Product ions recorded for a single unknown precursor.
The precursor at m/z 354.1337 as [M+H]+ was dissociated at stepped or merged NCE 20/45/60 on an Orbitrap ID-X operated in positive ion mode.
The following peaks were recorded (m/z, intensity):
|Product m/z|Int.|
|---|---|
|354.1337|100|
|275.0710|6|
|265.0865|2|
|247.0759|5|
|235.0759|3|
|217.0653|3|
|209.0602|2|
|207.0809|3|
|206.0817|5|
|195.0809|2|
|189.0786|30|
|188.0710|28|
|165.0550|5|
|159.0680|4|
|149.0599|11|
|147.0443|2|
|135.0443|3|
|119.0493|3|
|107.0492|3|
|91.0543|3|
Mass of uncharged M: 353.1263. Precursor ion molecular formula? C20H20NO5+. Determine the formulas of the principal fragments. 275.0710 C18H11O3+, 135.0443 C8H7O2+. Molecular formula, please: C20H19NO5. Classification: Alkaloids and derivatives > Protopine alkaloids. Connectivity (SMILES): CN1CCc2cc3c(cc2C(=O)Cc2cc4c(cc2C1)OCO4)OCO3. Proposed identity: Pseudoprotopine. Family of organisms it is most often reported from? Papaveraceae.
